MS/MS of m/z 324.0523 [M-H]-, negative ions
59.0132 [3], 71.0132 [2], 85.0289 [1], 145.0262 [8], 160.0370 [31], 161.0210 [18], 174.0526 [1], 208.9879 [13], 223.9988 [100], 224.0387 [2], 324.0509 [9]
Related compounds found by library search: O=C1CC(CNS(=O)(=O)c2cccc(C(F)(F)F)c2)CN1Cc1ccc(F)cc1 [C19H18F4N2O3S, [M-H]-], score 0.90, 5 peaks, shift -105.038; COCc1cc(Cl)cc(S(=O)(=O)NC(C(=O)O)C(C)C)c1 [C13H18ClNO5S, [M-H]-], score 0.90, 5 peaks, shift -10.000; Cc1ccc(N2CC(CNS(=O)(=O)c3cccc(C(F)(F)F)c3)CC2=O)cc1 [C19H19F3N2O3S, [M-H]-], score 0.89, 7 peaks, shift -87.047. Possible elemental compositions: C12H14F3NO4S (0.0 ppm), C10H17ClN3O5P (+0.4 ppm), C10H16F5NOS2 (+0.7 ppm), C10H9ClFN9O (-2.1 ppm); 40 CHNOPSFCl formulas within 5 ppm. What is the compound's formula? C12H14F3NO4S. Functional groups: alcohol, sulfonamide, benzene ring, trifluoromethyl. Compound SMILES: O=S(=O)(NCC1(O)CCOC1)c1ccc(C(F)(F)F)cc1. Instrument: Orbitrap ID-X. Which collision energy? NCE 45.
